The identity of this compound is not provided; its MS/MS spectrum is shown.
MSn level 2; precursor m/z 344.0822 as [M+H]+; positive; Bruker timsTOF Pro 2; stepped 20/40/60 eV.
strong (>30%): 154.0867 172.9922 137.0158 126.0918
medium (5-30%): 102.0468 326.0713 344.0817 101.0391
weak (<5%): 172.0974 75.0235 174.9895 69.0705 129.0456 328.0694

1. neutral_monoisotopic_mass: 343.0742
2. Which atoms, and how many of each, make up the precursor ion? C16H20Cl2NO3+
3. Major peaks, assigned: 326.0713 C16H18Cl2NO2+, 172.9922 C8H7Cl2+, 172.0974 C8H14NO3+, 154.0867 C8H12NO2+, 137.0158 C8H6Cl+, 126.0918 C7H12NO+, 102.0468 C8H6+, 101.0391 C8H5+
4. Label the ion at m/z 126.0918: C7H12NO+
5. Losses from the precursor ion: H2O (water) to 326.0713
6. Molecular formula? C16H19Cl2NO3
7. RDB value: 7
8. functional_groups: carboxylic acid; amide; benzene ring; aryl chloride
9. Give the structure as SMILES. CC(c1ccc(Cl)c(Cl)c1)N(C)C(=O)C1CCC(C(=O)O)C1
